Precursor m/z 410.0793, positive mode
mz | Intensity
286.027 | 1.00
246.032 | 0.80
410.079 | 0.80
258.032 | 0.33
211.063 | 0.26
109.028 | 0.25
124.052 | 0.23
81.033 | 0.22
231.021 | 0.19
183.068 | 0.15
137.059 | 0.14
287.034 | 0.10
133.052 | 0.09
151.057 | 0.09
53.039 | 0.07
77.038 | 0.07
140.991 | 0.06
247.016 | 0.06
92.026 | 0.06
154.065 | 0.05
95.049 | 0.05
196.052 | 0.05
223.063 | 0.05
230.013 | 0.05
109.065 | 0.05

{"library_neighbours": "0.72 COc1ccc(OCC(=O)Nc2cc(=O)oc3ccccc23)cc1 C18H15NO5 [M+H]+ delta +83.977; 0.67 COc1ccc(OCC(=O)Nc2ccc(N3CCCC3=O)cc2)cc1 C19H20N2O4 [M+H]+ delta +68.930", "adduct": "[M+H]+", "formula": "C22H16ClNO5", "groups": "amide; methoxy; benzene ring; aryl chloride", "smiles": "COc1ccc(OCC(=O)Nc2ccc3c(=O)c4cccc(Cl)c4oc3c2)cc1", "instrument": "Orbitrap ID-X, MSn scans merged into one pseudo-MS2", "collision_energy": "merged NCE 20/30/40/60"}
